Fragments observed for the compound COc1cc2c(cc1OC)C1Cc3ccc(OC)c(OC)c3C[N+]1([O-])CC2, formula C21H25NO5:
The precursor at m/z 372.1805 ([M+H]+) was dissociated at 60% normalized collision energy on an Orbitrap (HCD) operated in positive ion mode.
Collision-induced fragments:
mz,intensity
91.0540,111
121.0645,200
134.0724,99
135.0802,154
149.0594,999
150.0673,522
163.0752,239
164.0830,217
165.0908,248
175.0626,79
190.0860,286
191.0938,210
192.1016,86
208.0966,168
338.1380,198
354.1692,111
